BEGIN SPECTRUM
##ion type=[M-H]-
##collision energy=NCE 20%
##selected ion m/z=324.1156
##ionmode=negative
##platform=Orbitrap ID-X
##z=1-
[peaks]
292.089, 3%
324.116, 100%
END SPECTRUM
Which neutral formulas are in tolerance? C18H16FN3O2 (+0.7 ppm), C11H16FN9S (-1.4 ppm), C13H19F4N3S (-2.2 ppm), C12H22Cl2FN5 (-2.3 ppm), C15H20ClF4N (+2.6 ppm); 25 CHNOPSFCl formulas within 5 ppm
Provide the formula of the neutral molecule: C18H16FN3O2
Proposed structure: COC(=O)c1cnc2nc(C)ccc2c1Nc1cc(F)ccc1C
